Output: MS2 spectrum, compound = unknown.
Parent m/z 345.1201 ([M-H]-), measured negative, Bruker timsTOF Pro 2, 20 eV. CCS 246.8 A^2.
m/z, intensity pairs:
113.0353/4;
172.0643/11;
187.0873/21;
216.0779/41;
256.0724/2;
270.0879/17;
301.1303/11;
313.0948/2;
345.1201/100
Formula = C16H18N4O5
Name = 2-(2-{[1-(2-methoxy-5-methylphenyl)-1H-pyrazol-3-yl]formamido}acetamido)acetic acid
Smiles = COc1ccc(C)cc1-n1ccc(C(=O)NCC(=O)NCC(=O)O)n1
